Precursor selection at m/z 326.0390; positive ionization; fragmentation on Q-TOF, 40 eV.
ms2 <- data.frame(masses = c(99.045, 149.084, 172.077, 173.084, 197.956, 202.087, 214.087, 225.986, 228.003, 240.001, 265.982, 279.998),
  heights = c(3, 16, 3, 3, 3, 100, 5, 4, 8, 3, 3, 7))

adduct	[M+H]+
neutral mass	325.0314
formula	C14H16BrNO3
rdbe	7
groups	amide, benzene ring, aryl bromide
smiles	Brc1ccc2c(c1)N(C(=O)C1CCOC1)CC(C)O2
